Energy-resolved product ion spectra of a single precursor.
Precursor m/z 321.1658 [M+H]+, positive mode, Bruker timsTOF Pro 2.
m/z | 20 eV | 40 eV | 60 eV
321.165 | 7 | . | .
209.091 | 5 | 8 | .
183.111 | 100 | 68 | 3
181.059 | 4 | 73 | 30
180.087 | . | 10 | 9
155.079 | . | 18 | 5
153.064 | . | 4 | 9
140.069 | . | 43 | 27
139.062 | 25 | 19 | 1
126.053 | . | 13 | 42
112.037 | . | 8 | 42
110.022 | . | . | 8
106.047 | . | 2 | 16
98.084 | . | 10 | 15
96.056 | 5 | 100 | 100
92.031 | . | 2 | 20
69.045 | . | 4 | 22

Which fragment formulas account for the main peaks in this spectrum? 183.111 C7H14F3N2+; 181.059 C6H8F3N2O+; 180.087 C7H10N5O+; 155.079 C5H10F3N2+; 140.069 C5H9F3N+; 139.062 C5H7N4O+; 126.053 C4H7F3N+; 112.037 C3H5F3N+
Formula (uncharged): C12H19F3N6O
Write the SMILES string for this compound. FC(F)(F)CN1CCCN(C(=O)NCc2ncn(C)n2)CC1
